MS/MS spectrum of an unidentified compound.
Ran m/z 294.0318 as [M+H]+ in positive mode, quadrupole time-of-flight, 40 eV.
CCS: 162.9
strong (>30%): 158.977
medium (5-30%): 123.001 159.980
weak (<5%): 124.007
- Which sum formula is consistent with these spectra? C12H9Cl2N5
- Report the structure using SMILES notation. Nc1ncnc2c1ncn2Cc1cc(Cl)ccc1Cl
